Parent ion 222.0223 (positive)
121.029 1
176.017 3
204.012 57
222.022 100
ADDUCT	[M+H]+
FORMULA	C10H7NO3S
FRAGMENTS	204.012 C10H6NO2S+
SMILES	n1ccsc1Oc1cccc(C(=O)O)c1
INSTRUMENT	Orbitrap ID-X
COLLISION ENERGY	NCE 20%
